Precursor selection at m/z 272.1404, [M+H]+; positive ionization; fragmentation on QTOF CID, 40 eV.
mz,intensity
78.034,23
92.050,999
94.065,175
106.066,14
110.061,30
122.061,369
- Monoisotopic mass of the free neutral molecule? 271.1321
- Formula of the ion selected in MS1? C15H18N3O2+
- Main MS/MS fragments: 122.061 C7H8NO+; 94.065 C6H8N+; 92.050 C6H6N+
- Elemental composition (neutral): C15H17N3O2
- Moieties: amide, methoxy, secondary amine, benzene ring, pyridine
- Write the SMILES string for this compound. c1(C(NCc2cccnc2OC)C(N)=O)ccccc1
